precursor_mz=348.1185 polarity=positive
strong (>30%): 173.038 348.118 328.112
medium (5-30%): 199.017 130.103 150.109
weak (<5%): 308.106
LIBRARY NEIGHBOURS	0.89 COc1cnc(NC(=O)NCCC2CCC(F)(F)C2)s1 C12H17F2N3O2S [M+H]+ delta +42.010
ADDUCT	[M+H]+
FORMULA	C14H19F2N3O3S
SMILES	CS(=O)(=O)c1ccnc(NC(=O)NCCC2CCC(F)(F)C2)c1
INSTRUMENT	Orbitrap ID-X
COLLISION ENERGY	20% (normalized)
